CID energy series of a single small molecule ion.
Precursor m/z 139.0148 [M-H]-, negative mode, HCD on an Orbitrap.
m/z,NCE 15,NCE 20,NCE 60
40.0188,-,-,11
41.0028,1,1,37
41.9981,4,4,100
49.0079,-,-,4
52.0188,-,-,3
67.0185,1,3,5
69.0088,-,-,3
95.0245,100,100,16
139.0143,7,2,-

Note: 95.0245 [C4H3N2O-] is the top peak at low CE, replaced by 41.9981 [CNO-] once the energy is high.
1. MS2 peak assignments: 95.0245 C4H3N2O-, 41.9981 CNO-
2. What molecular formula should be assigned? C5H4N2O3
3. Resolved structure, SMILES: n1[nH]c(=O)ccc1C(=O)O
